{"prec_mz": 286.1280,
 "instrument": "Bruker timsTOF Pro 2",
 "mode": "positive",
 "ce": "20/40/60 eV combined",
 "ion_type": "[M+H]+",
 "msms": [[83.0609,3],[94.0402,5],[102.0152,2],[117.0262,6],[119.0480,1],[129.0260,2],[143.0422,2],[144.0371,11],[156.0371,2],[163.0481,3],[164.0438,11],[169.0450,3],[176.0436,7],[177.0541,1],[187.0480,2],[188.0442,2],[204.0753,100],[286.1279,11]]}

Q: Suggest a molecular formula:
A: C12H14F3N5
Q: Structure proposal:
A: Cc1cnn(CC(C)Nc2nccc(C(F)(F)F)n2)c1
Q: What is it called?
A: N-[1-(4-methyl-1H-pyrazol-1-yl)propan-2-yl]-4-(trifluoromethyl)pyrimidin-2-amine
